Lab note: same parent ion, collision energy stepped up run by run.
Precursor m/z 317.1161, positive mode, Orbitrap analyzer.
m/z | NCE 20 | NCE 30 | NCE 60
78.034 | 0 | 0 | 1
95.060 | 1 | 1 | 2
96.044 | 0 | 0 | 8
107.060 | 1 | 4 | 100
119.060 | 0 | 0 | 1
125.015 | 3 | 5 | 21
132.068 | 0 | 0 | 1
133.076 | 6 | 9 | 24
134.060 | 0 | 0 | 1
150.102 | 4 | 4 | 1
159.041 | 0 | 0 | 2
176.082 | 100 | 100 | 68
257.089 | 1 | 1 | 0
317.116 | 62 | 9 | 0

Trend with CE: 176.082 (C9H10N3O+) dominant early, 107.060 (C6H7N2+) dominant late.
By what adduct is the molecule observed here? [M+H]+. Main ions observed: 176.082 C9H10N3O+; 133.076 C8H9N2+; 125.015 C7H6Cl+; 107.060 C6H7N2+. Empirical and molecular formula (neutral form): C16H17ClN4O. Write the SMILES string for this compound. O=C(NCc1ccc(Cl)cc1)NC1CN(c2ccccn2)C1.
